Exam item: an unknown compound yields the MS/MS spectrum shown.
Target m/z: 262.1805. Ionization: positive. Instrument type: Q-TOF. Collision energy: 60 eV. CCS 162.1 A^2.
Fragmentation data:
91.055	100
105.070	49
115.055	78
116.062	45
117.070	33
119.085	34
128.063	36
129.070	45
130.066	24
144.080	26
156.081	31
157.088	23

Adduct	[M+H-CH3OH]+
Precursor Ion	C16H24NO2+
Formula	C17H27NO3
Groups	methoxy; tertiary amine; benzene ring; morpholine
Smiles	COC(CN1CC(c2cc(C)ccc2C)OCC1C)OC
Name	4-(2,2-dimethoxyethyl)-2-(2,5-dimethylphenyl)-5-methylmorpholine
